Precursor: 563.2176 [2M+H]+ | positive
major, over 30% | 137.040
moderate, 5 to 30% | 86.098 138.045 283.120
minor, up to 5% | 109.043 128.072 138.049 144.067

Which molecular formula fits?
C14H16FNO4
Marker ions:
109.043 = fluorobenzyl
Which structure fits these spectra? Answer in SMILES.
c1cc(F)c(C)cc1C(=O)N1CCOCC1CC(=O)O
What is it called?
2-[4-(4-fluoro-3-methylbenzoyl)morpholin-3-yl]acetic acid
Which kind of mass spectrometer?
Bruker timsTOF Pro 2
Which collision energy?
60 eV
